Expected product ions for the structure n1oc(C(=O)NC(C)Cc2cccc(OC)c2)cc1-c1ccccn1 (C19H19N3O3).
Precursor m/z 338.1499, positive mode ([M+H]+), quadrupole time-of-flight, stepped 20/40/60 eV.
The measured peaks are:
121.065 (100) [C8H9O+], 338.151 (46) [C19H20N3O3+], 149.096 (34) [C10H13O+], 91.055 (26) [C7H7+], 190.062 (23) [C9H8N3O2+], 78.034 (11) [C5H4N+], 105.045 (7) [C6H5N2+], 117.045 (6) [C7H5N2+], 77.039 (5) [C6H5+], 145.040 (4) [C8H5N2O+], 147.056 (3) [C8H7N2O+]
Collision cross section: 181.9
